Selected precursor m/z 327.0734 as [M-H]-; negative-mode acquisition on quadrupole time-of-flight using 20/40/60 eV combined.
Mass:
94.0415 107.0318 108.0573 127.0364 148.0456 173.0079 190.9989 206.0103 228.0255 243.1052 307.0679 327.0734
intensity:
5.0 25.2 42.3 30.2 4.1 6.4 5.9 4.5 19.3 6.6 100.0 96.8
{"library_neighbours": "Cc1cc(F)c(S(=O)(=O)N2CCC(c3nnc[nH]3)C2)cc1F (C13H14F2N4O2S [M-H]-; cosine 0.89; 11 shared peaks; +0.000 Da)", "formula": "C13H14F2N4O2S", "fragments": "307.0679 C13H12FN4O2S-; 127.0364 C7H5F2-; 108.0573 C5H6N3-", "smiles": "Cc1cc(S(=O)(=O)N2CCC(c3nnc[nH]3)C2)c(F)cc1F"}
